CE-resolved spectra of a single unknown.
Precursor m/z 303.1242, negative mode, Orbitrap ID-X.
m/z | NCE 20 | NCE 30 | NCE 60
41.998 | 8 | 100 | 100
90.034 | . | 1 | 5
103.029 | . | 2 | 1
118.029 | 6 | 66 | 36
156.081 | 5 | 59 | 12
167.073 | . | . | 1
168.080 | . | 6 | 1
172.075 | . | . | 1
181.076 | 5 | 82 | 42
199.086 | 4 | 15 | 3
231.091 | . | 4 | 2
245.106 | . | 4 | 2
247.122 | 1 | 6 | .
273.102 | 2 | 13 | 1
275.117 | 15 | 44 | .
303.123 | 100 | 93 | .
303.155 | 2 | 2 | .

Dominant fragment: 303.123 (C18H15N4O-) at low energy, 41.998 (CNO-) at high energy.
- Give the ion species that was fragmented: [M-H]-
- Peak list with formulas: 199.086 C12H11N2O-; 181.076 C12H9N2-; 156.081 C11H10N-; 41.998 CNO-
- MolecularFormula: C18H16N4O
- What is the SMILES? Cc1ccc2nc(C)c(C(=O)NN=Cc3cccnc3)cc2c1
